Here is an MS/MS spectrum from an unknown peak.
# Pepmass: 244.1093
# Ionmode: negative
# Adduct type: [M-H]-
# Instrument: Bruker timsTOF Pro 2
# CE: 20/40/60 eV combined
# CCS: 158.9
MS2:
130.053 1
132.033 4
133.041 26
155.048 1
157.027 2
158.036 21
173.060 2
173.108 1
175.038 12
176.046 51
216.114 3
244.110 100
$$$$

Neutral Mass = 245.1164
Precursor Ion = C13H14N3O2-
Fragments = 216.114 C12H14N3O-; 176.046 C8H6N3O2-; 175.038 C8H5N3O2-; 158.036 C8H4N3O-; 133.041 C7H5N2O-; 132.033 C7H4N2O-
Neutral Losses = CO (carbon monoxide) to 216.114
Formula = C13H15N3O2
Rdbe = 8
Groups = amide; benzene ring; imidazole
Name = 1-cyclopentyl-2-oxo-2,3-dihydro-1H-1,3-benzodiazole-5-carboxamide
Smiles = NC(=O)c1ccc2c(c1)[nH]c(=O)n2C1CCCC1
